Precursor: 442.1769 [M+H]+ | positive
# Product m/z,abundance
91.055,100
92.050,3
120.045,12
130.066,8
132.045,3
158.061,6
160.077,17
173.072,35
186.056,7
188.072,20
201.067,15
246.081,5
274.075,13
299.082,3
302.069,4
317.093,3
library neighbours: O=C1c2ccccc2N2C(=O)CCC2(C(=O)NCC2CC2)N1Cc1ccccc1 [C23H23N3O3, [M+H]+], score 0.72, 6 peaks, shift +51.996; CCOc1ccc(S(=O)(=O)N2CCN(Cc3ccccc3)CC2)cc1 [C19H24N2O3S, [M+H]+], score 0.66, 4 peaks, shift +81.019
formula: C26H23N3O4
fragments: 274.075 C17H10N2O2+; 201.067 C11H9N2O2+; 188.072 C11H10NO2+; 173.072 C10H9N2O+; 160.077 C10H10NO+; 130.066 C9H8N+; 120.045 C7H6NO+; 91.055 C7H7+
groups: amide; lactam; methoxy; benzene ring
smiles: c1cccc2c1N1C(=O)CCC1(C(=O)Nc1cccc(OC)c1)N(Cc1ccccc1)C2=O
instrument: Bruker timsTOF Pro 2
collision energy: 60 eV
ccs: 206.2
